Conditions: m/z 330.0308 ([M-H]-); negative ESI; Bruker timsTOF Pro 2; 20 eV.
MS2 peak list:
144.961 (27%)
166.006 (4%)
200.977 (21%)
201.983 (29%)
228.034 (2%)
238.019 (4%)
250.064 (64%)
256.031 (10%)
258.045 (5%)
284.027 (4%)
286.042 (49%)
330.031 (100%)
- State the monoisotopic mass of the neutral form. 331.0378
- Report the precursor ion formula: C14H14Cl2NO4-
- MS2 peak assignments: 286.042 C13H14Cl2NO2-, 258.045 C12H14Cl2NO-, 256.031 C12H12Cl2NO-, 250.064 C13H13ClNO2-, 238.019 C12H10Cl2N-, 201.983 C8H6Cl2NO-, 166.006 C8H5ClNO-, 144.961 C6H3Cl2-
- How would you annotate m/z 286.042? C13H14Cl2NO2-
- In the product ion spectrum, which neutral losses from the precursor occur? CO2 (carbon dioxide) to 286.042
- Determine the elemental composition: C14H15Cl2NO4
- Count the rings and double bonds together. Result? 7
- Substructure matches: carboxylic acid, amide, benzene ring, aryl chloride
- Any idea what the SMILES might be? O=C(O)CN(C(=O)c1ccc(Cl)c(Cl)c1)C1CCOCC1
